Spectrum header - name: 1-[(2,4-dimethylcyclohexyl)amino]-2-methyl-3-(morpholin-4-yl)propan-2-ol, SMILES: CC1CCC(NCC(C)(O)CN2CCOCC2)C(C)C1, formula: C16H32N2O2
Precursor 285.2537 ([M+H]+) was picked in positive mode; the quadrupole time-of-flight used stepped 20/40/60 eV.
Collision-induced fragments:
DOMINANT:
100.076 158.118 285.254
INTERMEDIATE:
69.070 70.066 128.107 175.145 198.186
MINOR:
88.076 111.117 140.144
